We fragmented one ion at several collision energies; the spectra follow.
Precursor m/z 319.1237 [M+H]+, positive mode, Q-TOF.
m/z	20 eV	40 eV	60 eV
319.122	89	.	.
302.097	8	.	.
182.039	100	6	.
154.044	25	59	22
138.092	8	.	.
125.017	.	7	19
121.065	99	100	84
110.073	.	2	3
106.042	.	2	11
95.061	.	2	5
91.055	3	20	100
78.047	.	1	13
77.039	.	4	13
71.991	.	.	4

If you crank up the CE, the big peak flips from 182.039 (C7H8N3OS+) to 91.055 (C7H7+).
- Assign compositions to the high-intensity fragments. 182.039 C7H8N3OS+, 154.044 C6H8N3S+, 125.017 C5H5N2S+, 121.065 C8H9O+, 91.055 C7H7+, 78.047 C6H6+, 77.039 C6H5+
- Formula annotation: C15H18N4O2S
- Can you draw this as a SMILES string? COc1cccc(CNC(=O)CSc2nnc(C3CC3)[nH]2)c1
